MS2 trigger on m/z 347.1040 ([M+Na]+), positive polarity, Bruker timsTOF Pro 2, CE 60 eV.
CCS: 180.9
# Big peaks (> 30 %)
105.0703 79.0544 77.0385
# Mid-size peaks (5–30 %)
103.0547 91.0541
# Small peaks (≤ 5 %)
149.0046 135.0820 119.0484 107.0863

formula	C15H20N2O4S
fragments	135.0820 C9H11O+, 119.0484 C8H7O+, 105.0703 C8H9+, 103.0547 C8H7+, 91.0541 C7H7+, 79.0544 C6H7+, 77.0385 C6H5+
diagnostic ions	91.0541 = benzyl/tropylium, 77.0385 = phenyl
smiles	COc1ccc(C)cc1CS(=O)(=O)Cc1nnc(C(C)C)o1
